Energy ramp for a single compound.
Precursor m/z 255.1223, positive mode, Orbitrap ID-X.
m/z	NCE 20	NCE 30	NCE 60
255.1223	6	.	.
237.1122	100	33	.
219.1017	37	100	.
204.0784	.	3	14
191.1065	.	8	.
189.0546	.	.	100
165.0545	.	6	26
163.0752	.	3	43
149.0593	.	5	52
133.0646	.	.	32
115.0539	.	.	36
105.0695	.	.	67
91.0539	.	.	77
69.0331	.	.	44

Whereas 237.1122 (C13H17O4+) is the most intense fragment under gentle conditions, 189.0546 (C11H9O3+) prevails under harsh ones.
So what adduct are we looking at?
[M+H]+
Based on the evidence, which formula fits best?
C13H18O5
What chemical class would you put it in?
Organooxygen compounds / Carbonyl compounds
Biosynthetic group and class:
Polyketides / Phloroglucinols / Acyl phloroglucinols
Write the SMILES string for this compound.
CCCC(=O)c1c(OC)cc(O)c(CCO)c1O
Name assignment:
Phomalone
What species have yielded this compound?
Leptosphaeria etheridgei
